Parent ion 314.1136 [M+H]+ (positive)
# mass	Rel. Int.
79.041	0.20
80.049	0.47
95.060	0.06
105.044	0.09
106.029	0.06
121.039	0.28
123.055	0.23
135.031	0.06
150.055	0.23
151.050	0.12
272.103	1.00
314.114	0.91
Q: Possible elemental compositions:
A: C16H15N3O4 (+0.2 ppm), C9H21ClN5O3P (-2.3 ppm), C11H18F3N3O2S (-2.7 ppm), C19H14F3N (-4.8 ppm); 22 CHNOPSFCl formulas within 5 ppm
Q: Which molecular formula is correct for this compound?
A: C16H15N3O4
Q: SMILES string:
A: COc1cc(C=NNC(=O)c2ccncc2)ccc1OC(C)=O
Q: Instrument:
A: Orbitrap ID-X
Q: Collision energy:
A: stepped or merged NCE 20/30/60
